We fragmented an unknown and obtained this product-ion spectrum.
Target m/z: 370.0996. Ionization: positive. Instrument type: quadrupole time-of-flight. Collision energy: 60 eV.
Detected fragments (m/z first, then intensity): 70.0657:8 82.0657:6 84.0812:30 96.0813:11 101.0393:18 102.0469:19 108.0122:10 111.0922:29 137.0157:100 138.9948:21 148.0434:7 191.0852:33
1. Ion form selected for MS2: [M+H]+
2. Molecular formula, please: C16H20ClN3O3S
3. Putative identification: N-(1-{[5-(2-chlorophenyl)-1,3-oxazol-2-yl]methyl}piperidin-3-yl)methanesulfonamide
4. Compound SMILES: c1nc(CN2CCCC(NS(C)(=O)=O)C2)oc1-c1ccccc1Cl
